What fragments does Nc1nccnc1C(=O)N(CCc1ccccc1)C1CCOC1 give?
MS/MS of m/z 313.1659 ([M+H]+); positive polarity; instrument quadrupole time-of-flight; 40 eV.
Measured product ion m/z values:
67.0292:6 69.0450:4 77.0387:6 79.0543:11 94.0401:60 96.0557:39 103.0544:10 105.0700:100 122.0351:10 163.0613:4 177.0772:6 190.1233:4 192.1385:4 268.1325:4
Collision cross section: 169.5
